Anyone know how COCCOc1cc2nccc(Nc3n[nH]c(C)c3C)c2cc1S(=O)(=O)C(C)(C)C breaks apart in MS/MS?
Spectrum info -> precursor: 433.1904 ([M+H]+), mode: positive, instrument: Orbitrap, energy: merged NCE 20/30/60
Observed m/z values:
81.0334 [0.154] 132.0684 [0.035] 211.0986 [0.036] 212.0823 [0.035] 224.1065 [0.032] 225.1141 [0.218] 226.1219 [0.547] 252.1011 [0.043] 253.1089 [1.000] 254.1168 [0.193] 255.0704 [0.149] 255.1245 [0.067] 267.1245 [0.068] 271.0468 [0.028] 281.1407 [0.115] 283.0655 [0.063] 336.0078 [0.087] 359.1176 [0.088] 377.1284 [0.667] 433.1905 [0.254]
